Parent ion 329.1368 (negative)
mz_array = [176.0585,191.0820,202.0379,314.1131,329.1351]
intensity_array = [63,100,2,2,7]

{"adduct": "[M-H]-", "candidate_formulas": "C15H18N6O3 (+0.1 ppm), C13H27ClO7 (-1.4 ppm), C20H20F2O2 (+2.8 ppm); 29 CHNOPSFCl formulas within 5 ppm", "formula": "C15H18N6O3", "smiles": "COc1cc2c(cc1NC(=O)NCc1cnn(C)n1)NC(=O)CC2", "instrument": "Orbitrap ID-X", "collision_energy": "NCE 20"}
